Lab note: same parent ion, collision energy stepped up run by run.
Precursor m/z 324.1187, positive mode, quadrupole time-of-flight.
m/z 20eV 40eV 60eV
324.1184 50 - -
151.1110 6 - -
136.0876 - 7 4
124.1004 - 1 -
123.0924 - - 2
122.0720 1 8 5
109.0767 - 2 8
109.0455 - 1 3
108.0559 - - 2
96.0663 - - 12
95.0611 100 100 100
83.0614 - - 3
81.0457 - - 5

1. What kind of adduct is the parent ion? [M+H]+
2. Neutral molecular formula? C15H18FN3O2S
3. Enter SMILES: Cc1cc(F)ccc1S(=O)(=O)N(Cc1nccn1C)C1CC1
